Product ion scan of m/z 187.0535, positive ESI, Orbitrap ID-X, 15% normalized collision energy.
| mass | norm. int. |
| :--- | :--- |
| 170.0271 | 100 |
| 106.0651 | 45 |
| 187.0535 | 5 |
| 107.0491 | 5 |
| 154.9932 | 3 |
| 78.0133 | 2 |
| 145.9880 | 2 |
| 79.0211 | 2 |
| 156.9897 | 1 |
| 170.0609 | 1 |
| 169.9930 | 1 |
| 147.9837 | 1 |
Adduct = [M+H]+
Formula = C7H10N2O2S
Fragments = 170.0271 C7H8NO2S+, 106.0651 C7H8N+
Neutral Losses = H3N (ammonia) to 170.0271
Class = Benzenoids > Benzene and substituted derivatives > Benzenesulfonamides
Smiles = NCc1ccc(S(N)(=O)=O)cc1
Name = mafenide
